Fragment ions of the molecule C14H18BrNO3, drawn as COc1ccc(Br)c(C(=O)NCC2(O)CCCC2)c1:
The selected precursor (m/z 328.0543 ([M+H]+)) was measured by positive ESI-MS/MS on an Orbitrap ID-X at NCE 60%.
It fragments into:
<peaks>
212.955 <100> <C8H6BrO2+>
124.052 <43> <C7H8O2+>
78.046 <28> <C6H6+>
81.070 <28> <C6H9+>
169.936 <19> <C6H3BrO+>
79.054 <12> <C6H7+>
108.057 <10> <C7H8O+>
</peaks>
